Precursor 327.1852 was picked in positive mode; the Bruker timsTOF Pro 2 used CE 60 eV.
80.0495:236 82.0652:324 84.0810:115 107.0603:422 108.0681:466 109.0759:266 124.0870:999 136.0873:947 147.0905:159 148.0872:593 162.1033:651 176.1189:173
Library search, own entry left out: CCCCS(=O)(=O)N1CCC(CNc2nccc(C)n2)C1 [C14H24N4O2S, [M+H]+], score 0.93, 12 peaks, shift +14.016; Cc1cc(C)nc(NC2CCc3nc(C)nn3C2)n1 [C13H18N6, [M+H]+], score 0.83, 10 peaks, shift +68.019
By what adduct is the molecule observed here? [M+H]+
Identify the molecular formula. C15H26N4O2S
Ring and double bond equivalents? 5
Give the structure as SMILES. n1c(NCC2CCN(S(=O)(=O)CCCC)C2)ncc(C)c1C
